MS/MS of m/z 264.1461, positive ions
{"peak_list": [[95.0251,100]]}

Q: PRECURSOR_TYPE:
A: [M+H]+
Q: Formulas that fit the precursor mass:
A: C12H17N5O2 (+2.3 ppm), C10H22N3O3P (-4.0 ppm), C12H25NOS2 (+4.1 ppm), C11H22ClN3O2 (-4.7 ppm), C7H18ClN9 (+5.5 ppm); 8 CHNOPSFCl formulas within 10 ppm
Q: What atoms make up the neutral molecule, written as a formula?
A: C12H17N5O2
Q: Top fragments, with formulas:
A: 95.0251 C4H3N2O+
Q: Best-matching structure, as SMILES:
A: Cc1nc(CN(C)C(=O)c2ccnn2C(C)C)no1
Q: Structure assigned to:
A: N-methyl-N-[(5-methyl-1,2,4-oxadiazol-3-yl)methyl]-1-(propan-2-yl)-1H-pyrazole-5-carboxamide
Q: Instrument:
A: Bruker timsTOF Pro 2
Q: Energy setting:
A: 60 eV
Q: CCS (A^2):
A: 159.2
